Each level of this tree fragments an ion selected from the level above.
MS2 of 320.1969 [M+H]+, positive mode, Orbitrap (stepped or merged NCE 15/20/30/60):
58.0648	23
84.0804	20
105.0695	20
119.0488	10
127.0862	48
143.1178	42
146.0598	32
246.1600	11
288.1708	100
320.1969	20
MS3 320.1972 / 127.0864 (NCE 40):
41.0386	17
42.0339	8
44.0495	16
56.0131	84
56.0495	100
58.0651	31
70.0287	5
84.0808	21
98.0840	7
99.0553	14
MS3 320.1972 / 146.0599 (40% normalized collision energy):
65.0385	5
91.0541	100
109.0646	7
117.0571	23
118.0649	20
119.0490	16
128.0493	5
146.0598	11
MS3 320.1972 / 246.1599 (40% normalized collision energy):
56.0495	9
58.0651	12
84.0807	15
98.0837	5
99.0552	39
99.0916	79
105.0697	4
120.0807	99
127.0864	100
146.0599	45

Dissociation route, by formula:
C17H26N3O3+, minus C11H15NO2 gives C6H11N2O+
C17H26N3O3+, minus C8H18N2O2 gives C9H8NO+
C17H26N3O3+, minus C3H6O2 gives C14H20N3O+
Formula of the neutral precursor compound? C17H25N3O3. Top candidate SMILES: COCc1ccccc1CNC(=O)N1CCCN(C(C)=O)CC1. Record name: 4-acetyl-N-{[2-(methoxymethyl)phenyl]methyl}-1,4-diazepane-1-carboxamide.
